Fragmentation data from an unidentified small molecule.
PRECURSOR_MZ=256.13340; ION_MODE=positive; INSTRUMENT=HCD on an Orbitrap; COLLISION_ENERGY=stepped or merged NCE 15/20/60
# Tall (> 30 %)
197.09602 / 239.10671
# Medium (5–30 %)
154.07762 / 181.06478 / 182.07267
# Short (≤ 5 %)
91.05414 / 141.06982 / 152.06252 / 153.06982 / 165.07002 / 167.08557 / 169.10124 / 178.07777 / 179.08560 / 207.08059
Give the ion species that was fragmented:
[M+H]+
Formula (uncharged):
C16H17NO2
Rings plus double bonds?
9
Connectivity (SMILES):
COC(=O)CC(N)c1ccc(-c2ccccc2)cc1
